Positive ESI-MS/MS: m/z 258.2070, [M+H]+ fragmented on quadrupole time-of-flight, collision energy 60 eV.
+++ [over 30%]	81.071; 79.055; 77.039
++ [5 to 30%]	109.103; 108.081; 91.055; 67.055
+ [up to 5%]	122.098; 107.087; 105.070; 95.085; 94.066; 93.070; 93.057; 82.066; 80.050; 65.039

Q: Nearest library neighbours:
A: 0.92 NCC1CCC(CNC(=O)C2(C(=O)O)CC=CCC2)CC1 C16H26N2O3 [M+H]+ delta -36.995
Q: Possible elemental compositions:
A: C14H27NO3 (+2.4 ppm), C12H24FN5 (-7.2 ppm)
Q: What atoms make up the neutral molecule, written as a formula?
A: C14H27NO3
Q: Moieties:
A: carboxylic acid, tertiary amine
Q: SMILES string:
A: CCOC1CC(N(C)CCC(=O)O)C1(CC)CC
Q: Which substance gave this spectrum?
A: 3-[(3-ethoxy-2,2-diethylcyclobutyl)(methyl)amino]propanoic acid
